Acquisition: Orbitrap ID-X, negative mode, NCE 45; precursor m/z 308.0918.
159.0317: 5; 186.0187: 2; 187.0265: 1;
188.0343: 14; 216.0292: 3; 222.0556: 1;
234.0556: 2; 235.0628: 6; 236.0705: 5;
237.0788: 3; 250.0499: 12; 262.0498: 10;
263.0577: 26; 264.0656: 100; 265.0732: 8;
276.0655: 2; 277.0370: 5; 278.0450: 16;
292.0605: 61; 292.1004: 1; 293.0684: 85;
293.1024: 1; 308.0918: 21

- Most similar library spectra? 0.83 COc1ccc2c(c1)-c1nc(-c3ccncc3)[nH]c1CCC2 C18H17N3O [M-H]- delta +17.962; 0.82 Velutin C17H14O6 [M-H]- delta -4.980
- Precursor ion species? [M-H]-
- exact_mass_neutral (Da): 309.1001
- Which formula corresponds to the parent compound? C18H15NO4
- Write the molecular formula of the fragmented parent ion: C18H14NO4-
- Output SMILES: COc1cc(OC)c2c(=O)c(C(=O)c3ccccc3)c[nH]c2c1
